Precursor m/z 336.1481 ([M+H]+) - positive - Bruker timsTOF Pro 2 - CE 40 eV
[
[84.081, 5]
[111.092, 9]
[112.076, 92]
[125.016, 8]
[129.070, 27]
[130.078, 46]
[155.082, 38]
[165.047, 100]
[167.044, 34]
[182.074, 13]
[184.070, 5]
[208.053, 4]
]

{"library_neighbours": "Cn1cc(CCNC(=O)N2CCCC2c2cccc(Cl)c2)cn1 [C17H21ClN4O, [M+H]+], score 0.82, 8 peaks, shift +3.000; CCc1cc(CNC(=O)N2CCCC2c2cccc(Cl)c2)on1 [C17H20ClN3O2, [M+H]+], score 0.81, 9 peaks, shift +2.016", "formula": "C17H22ClN3O2", "fragments": "165.047 C10H10Cl+, 155.082 C7H11N2O2+, 130.078 C10H10+, 129.070 C10H9+, 112.076 C6H10NO+", "groups": "lactam; urea; benzene ring; pyrrolidine; aryl chloride", "smiles": "O=C1CCCN1CCNC(=O)N1CCCC1c1cccc(Cl)c1"}
